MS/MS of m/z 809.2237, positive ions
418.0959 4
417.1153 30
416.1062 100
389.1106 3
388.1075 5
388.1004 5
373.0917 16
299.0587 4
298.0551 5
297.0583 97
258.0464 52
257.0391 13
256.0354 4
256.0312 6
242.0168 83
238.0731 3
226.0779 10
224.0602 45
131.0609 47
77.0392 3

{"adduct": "[2M+Na]+", "formula": "C19H16FN7S", "diagnostic_ions": "77.0392 = phenyl", "smiles": "C=CCn1c(SCc2nnnn2-c2ccccc2)nnc1-c1ccccc1F", "instrument": "Bruker timsTOF Pro 2", "collision_energy": "60 eV", "ccs": "276.4"}
